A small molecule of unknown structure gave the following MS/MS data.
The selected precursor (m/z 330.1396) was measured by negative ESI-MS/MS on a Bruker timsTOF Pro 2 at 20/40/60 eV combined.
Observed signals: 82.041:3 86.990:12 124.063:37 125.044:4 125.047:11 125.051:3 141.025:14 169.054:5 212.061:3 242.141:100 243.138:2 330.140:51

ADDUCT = [M-H]-
FRAGMENTS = 141.025 C4H5N4S-; 86.990 C3H3OS-
FORMULA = C16H21N5OS
RDBE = 9
GROUPS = amide; thioether; benzene ring; pyrimidine
SMILES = CC(Sc1nc(N)cc(N)n1)C(=O)NCC(C)c1ccccc1
